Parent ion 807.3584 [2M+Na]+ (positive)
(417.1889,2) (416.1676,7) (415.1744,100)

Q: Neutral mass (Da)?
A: 392.1848
Q: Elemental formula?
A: C22H24N4O3
Q: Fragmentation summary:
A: 415.1744 C22H24N4NaO3+
Q: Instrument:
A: Bruker timsTOF Pro 2
Q: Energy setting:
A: 20 eV
Q: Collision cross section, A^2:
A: 275.7
